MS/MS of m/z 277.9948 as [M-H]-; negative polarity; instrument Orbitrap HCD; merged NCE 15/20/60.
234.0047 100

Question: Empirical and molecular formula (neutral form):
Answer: C9H5ClF3N3O2
Question: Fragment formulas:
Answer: 234.0047 C8H4ClF3N3-
Question: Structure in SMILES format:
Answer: Cc1cc(C(F)(F)F)n2nc(C(=O)O)c(Cl)c2n1
